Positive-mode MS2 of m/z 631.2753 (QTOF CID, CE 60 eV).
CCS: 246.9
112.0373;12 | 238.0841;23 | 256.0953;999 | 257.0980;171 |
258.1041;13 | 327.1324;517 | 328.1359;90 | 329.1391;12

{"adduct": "[2M+Na]+", "formula": "C16H20N2O4", "fragments": "327.1324 C16H20N2NaO4+; 256.0953 C13H15NNaO3+", "smiles": "CN(CC(=O)O)C(=O)CCCN1C(=O)CCc2ccccc21", "name": "2-[N-methyl-4-(2-oxo-1,2,3,4-tetrahydroquinolin-1-yl)butanamido]acetic acid"}
